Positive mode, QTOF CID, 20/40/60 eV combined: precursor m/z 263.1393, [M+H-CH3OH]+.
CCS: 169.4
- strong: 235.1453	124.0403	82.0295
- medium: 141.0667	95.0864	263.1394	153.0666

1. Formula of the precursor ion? C14H19N2O3+
2. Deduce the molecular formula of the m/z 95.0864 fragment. C7H11+
3. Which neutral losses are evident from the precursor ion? CO (carbon monoxide) to 235.1453
4. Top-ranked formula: C15H22N2O4
5. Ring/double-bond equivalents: 6
6. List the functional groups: ester; amide; methoxy
7. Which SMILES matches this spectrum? COC(=O)C1(CNC(=O)c2c(C)noc2C)CCCCC1
